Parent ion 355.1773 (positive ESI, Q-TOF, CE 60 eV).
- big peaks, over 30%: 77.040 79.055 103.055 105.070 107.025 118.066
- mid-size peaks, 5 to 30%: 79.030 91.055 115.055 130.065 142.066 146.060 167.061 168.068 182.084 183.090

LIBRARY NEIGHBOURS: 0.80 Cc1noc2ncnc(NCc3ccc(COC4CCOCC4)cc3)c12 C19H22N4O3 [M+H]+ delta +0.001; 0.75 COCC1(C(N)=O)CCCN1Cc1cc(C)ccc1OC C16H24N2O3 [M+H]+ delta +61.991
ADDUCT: [M+H]+
CANDIDATE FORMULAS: C14H25F3N4OS (-0.3 ppm), C13H28Cl2N6O (-0.4 ppm), C19H22N4O3 (+2.4 ppm); 52 CHNOPSFCl formulas within 10 ppm
FORMULA: C19H22N4O3
FRAGMENTS: 146.060 C9H8NO+, 118.066 C8H8N+, 115.055 C9H7+, 105.070 C8H9+, 103.055 C8H7+, 91.055 C7H7+, 79.055 C6H7+, 77.040 C6H5+
SMILES: Cc1noc2ncnc(NCc3cccc(COC4CCOCC4)c3)c12
